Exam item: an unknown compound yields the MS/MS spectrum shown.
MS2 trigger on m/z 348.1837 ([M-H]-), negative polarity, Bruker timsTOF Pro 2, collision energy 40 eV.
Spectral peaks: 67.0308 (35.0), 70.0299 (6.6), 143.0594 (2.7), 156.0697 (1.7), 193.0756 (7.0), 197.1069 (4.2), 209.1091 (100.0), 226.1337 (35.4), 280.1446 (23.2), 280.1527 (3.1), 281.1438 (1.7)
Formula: C20H23N5O
Smiles: O=C(CCn1ccnc1)N1CCCCC1c1nc(-c2ccccc2)c[nH]1
